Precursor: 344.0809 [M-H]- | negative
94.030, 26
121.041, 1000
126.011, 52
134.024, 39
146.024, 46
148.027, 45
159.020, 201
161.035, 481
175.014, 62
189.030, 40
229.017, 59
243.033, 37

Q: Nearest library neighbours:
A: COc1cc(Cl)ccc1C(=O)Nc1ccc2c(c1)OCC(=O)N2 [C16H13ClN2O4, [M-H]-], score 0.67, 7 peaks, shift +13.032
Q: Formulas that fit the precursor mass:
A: C17H16ClN3O3 (+0.5 ppm), C14H20Cl2F3NO (+2.2 ppm), C11H16F4N3O3P (+4.7 ppm), C18H11N5O3 (+5.8 ppm), C13H22Cl2FNO4 (-8.2 ppm); 83 CHNOPSFCl formulas within 10 ppm
Q: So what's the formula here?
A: C17H16ClN3O3
Q: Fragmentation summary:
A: 229.017 C12H6ClN2O-, 189.030 C9H5N2O3-, 175.014 C8H3N2O3-, 161.035 C8H5N2O2-, 159.020 C8H3N2O2-, 146.024 C8H4NO2-, 126.011 C6H5ClN-, 121.041 C6H5N2O-
Q: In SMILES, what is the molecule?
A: c1cc2c(cc1NC(=O)c1cc(Cl)ccc1NCC)OCC(=O)N2
Q: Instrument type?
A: Bruker timsTOF Pro 2
Q: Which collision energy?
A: 60 eV
Q: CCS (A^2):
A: 183.6
